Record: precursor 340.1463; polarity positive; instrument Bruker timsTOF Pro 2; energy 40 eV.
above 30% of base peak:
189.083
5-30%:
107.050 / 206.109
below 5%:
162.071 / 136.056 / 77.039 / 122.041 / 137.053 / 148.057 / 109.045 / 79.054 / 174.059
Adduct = [M+H]+
Formula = C19H18FN3O2
Smiles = O=C(Cc1ccccc1O)NCCc1ccn(-c2ccc(F)cc2)n1
